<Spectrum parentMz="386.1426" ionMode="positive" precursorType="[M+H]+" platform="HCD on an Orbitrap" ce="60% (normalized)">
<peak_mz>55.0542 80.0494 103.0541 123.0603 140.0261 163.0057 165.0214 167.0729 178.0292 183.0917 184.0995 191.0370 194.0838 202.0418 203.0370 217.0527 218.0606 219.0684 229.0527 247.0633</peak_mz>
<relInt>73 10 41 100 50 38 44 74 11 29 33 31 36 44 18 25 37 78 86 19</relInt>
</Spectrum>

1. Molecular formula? C21H21ClFN3O
2. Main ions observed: 229.0527 C13H10ClN2+, 219.0684 C12H12ClN2+, 167.0729 C12H9N+, 123.0603 C8H8F+, 55.0542 C4H7+
3. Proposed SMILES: N#Cc1cc(Cl)ccc1N1CCC(C(=O)NCCc2ccccc2F)CC1
